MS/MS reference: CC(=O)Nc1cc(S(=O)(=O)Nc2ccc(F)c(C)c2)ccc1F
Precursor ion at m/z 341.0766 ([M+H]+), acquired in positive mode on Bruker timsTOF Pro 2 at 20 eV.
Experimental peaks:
124.056:4 125.064:100 141.068:3 152.050:3 187.059:6 218.074:7 277.118:4
Ion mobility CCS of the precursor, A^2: 180.6
